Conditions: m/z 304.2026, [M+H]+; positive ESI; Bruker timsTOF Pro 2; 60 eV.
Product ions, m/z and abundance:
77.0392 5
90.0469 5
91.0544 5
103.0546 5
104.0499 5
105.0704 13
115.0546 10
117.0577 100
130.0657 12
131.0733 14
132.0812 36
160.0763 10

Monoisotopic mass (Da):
303.1947
Give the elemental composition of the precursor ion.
C17H26N3O2+
Which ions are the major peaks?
132.0812 C9H10N+, 131.0733 C9H9N+, 117.0577 C8H7N+
How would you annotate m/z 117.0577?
C8H7N+
Q: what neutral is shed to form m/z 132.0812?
C8H16N2O2
Predicted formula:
C17H25N3O2
Q: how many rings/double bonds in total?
7
functional_groups:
amide, tertiary amine, pyridine, morpholine
Structure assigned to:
6-cyclopropyl-2-methyl-N-[1-(morpholin-4-yl)propan-2-yl]pyridine-3-carboxamide
Elucidated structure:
Cc1nc(C2CC2)ccc1C(=O)NC(C)CN1CCOCC1
